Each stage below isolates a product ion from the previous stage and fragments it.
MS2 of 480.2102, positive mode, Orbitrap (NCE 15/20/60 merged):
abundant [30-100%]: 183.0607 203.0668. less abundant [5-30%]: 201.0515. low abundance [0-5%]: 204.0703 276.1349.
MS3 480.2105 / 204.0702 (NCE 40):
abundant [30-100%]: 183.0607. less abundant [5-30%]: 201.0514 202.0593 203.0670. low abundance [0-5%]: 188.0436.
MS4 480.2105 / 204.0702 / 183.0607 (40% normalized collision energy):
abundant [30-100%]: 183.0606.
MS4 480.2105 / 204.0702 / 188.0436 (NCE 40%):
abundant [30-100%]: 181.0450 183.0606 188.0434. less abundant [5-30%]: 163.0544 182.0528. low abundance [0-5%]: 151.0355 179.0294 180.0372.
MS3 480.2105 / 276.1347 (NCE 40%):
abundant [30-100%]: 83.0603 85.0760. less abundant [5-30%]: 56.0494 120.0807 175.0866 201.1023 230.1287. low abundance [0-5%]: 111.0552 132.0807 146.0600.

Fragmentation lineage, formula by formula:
C27H28F2N3O3+, minus C13H10F2 gives C14H18N3O3+
How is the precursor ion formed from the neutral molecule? [M+H]+. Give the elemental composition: C27H27F2N3O3. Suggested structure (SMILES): O=C(O)C(Cc1ccccc1)NC(=O)N1CCN(C(c2ccc(F)cc2)c2ccc(F)cc2)CC1.
